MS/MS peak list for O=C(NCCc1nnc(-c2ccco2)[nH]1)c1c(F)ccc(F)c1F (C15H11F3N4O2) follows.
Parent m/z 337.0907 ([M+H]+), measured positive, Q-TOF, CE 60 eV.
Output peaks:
81.014/0.16
81.045/0.18 (C4H5N2+)
131.011/0.89 (C6H2F3+)
133.064/0.08
134.072/0.48
159.006/1.00 (C7H2F3O+)
159.018/0.22
162.067/0.22
Collision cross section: 170.9
